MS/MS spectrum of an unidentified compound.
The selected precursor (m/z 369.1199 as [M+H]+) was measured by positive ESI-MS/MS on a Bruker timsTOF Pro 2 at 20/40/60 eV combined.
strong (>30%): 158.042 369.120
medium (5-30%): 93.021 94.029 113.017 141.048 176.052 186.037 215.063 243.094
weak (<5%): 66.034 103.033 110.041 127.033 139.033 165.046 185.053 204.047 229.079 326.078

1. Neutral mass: 368.1119
2. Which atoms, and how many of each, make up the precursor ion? C16H19F2N4O2S+
3. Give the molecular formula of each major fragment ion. 243.094 C11H13F2N2O2+; 229.079 C10H11F2N2O2+; 215.063 C9H9F2N2O2+; 186.037 C8H6F2NO2+; 158.042 C7H6F2NO+; 141.048 C6H9N2S+; 113.017 C4H5N2S+; 94.029 C5H4NO+
4. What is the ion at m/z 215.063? C9H9F2N2O2+
5. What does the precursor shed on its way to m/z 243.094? C5H6N2S
6. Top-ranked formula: C16H18F2N4O2S
7. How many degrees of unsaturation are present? 9
8. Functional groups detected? amide; aniline nitrogen; pyridine; thiazole
9. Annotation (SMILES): O=C(c1cccc(OCC(F)F)n1)N1CCCN(c2nccs2)CC1
